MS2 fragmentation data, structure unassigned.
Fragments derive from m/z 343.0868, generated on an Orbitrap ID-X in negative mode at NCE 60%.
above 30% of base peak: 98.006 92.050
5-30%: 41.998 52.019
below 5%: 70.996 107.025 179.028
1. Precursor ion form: [M-H]-
2. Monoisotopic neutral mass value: 344.0943
3. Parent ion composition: C16H15N4O3S-
4. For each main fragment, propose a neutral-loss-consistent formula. 107.025 C5H3N2O-; 98.006 C4H4NS-; 92.050 C6H6N-; 52.019 C3H2N-; 41.998 CNO-
5. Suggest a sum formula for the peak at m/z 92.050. C6H6N-
6. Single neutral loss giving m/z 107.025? C11H12N2O2S
7. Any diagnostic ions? 41.998 = cyanate
8. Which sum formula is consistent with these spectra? C16H16N4O3S
9. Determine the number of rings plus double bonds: 11
10. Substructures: carboxylic acid, amide, aniline nitrogen, benzene ring, thiazole
11. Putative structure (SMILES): C(=O)(O)C1=NN(c2ccccc2)C(C(=O)NCc2nc(C)cs2)C1
